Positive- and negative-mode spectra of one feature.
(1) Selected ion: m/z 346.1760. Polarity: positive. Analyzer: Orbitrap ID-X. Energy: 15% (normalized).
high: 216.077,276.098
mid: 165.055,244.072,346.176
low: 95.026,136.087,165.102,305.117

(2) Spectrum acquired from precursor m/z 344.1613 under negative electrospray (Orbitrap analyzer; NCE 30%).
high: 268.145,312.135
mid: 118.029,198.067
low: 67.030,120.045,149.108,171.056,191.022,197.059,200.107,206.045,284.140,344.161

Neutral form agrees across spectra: 345.1687 from 346.1760 as [M+H]+; 345.1686 from 344.1613 as [M-H]-.
Formula: C18H23N3O4
Fragments: from the [M-H]- precursor, 312.135 C17H18N3O3-; 268.145 C16H18N3O-; 198.067 C11H8N3O-; 149.108 C9H13N2-; 118.029 C7H4NO-
Smiles: CCC(CC)n1nccc1C(=O)NC(C(=O)OC)c1cccc(O)c1
